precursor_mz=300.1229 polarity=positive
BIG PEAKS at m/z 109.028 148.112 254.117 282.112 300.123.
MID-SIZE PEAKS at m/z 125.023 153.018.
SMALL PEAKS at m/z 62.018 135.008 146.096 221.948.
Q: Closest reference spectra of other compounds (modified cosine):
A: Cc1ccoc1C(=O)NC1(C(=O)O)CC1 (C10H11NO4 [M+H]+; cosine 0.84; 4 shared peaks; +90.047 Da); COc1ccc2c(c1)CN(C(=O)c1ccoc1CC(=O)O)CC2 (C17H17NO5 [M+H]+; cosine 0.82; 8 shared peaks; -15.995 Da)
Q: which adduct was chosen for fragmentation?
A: [M+H]+
Q: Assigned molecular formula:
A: C17H17NO4
Q: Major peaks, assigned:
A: 282.112 C17H16NO3+; 254.117 C16H16NO2+; 148.112 C10H14N+; 125.023 C6H5O3+; 109.028 C6H5O2+
Q: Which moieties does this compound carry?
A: carboxylic acid, amide, benzene ring, furan
Q: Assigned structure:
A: N1(C(=O)c2ccoc2CC(=O)O)CCc2ccccc2CC1
Q: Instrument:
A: Orbitrap ID-X
Q: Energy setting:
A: NCE 20%
